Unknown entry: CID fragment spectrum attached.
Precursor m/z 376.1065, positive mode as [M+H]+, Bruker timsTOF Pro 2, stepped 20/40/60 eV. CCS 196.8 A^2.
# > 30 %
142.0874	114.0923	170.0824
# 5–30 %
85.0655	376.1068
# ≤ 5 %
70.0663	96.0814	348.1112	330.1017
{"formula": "C18H18ClN3O4", "smiles": "Cc1cc(Cl)cc2cc(-c3noc(CN4CCCCC(O)C4=O)n3)oc12"}
